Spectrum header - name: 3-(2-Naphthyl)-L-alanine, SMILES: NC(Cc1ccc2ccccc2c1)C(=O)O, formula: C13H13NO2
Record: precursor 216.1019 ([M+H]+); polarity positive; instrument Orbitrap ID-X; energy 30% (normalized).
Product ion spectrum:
mass, INTENSITY, label
129.0696, 16, C10H9+
143.0853, 8, C11H11+
153.0696, 56, C12H9+
157.0645, 36, 
170.0963, 100, C12H12N+
181.0647, 12, C13H9O+
